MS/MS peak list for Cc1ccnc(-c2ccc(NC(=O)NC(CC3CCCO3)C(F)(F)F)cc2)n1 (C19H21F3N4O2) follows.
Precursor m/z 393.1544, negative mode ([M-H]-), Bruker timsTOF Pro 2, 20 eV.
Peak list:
184.088 999 C11H10N3-
333.137 30 C19H17N4O2-
353.141 138 C19H18FN4O2-
373.147 149 C19H19F2N4O2-
CCS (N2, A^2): 208.3
